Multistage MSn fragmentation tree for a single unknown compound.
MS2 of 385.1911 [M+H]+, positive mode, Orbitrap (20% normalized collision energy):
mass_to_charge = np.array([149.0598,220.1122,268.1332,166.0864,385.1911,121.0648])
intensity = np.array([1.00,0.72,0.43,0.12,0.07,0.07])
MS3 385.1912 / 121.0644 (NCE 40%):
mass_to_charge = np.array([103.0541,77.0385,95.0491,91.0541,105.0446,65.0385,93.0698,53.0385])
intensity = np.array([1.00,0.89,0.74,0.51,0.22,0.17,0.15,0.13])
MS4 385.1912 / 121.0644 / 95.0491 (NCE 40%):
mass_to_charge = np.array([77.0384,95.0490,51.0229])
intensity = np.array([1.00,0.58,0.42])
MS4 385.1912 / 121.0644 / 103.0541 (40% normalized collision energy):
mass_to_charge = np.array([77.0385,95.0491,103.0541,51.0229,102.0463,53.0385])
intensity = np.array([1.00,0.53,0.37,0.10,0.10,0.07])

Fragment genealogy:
C25H25N2O2+, minus C17H16N2O gives C8H9O+, minus C2H2 gives C6H7O+
C25H25N2O2+, minus C17H16N2O gives C8H9O+, minus H2O gives C8H7+
What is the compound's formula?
C25H24N2O2
Q: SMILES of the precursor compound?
CCOc1ccccc1C(=O)NCC(c1ccccc1)c1c[nH]c2ccccc12
